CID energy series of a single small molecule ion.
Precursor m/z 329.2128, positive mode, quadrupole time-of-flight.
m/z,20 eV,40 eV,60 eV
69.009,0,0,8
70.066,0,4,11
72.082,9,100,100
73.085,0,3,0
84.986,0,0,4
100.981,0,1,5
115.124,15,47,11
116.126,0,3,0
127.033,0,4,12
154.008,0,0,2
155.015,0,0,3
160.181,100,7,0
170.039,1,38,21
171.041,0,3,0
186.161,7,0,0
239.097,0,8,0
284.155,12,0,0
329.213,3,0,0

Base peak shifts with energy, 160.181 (C8H22N3+) first, then 72.082 (C4H10N+) at the top of the ramp.
ADDUCT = [M+H]+
FRAGMENTS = 284.155 C12H22N5OS+; 170.039 C6H8N3OS+; 160.181 C8H22N3+; 127.033 C5H7N2S+; 115.124 C6H15N2+; 72.082 C4H10N+; 70.066 C4H8N+
FORMULA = C14H28N6OS
SMILES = CC(C)c1nnc(NC(=O)N(CCN(C)C)CCN(C)C)s1
